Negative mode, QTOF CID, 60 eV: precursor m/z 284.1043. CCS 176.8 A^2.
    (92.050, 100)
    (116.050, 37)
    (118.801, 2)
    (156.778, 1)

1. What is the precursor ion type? [M-H]-
2. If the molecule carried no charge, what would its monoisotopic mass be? 285.1113
3. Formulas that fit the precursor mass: C15H15N3O3 (+0.8 ppm), C10H18F3N3OS (-2.4 ppm), C10H15F4N3O2 (+5.4 ppm); 29 CHNOPSFCl formulas within 10 ppm
4. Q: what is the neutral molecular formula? C15H15N3O3
5. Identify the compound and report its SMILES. O=C(NC1CC(C(=O)O)C1)c1cnn(-c2ccccc2)c1
